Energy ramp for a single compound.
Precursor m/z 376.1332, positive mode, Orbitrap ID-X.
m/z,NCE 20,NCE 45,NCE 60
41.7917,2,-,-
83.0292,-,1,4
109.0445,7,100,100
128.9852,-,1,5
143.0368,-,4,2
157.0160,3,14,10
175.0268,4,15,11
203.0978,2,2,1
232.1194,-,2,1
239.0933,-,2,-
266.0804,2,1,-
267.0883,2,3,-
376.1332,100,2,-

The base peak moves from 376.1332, C18H20ClFN5O+, at the lowest energy to 109.0445, C7H6F+, at the highest.
Which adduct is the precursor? [M+H]+
Top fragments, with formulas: 157.0160 C6H6ClN2O+; 109.0445 C7H6F+
Predicted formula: C18H19ClFN5O
SMILES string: CCn1cc(Cl)c(C(=O)Nc2c(C)nn(Cc3cccc(F)c3)c2C)n1
